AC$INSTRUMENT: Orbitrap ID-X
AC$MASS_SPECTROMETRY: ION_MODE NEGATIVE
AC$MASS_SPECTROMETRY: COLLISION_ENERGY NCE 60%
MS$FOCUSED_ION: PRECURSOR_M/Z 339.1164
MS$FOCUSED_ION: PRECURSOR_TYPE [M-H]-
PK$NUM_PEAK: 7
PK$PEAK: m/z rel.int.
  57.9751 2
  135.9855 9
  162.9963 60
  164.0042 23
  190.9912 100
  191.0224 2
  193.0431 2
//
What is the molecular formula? C19H20N2O2S
Annotation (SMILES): CCOc1ccc2nc(NC(=O)C(CC)c3ccccc3)sc2c1
